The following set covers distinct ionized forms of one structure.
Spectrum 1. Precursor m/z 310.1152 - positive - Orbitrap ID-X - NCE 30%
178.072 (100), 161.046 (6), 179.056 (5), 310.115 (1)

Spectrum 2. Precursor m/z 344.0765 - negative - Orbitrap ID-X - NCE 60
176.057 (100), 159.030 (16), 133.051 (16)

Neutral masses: 309.1079 from 310.1152 as [M+H]+; 309.1071 from 344.0765 as [M+Cl]-.
Top-ranked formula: C12H15N5O5. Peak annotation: from the [M+Cl]- precursor, 133.051 C5H9O4-. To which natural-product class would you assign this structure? Carbohydrates; Nucleosides. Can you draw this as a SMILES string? NC(=O)c1cn(C2OC(CO)C(O)C2O)c2ncnc(N)c12. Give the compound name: sangivamycin.
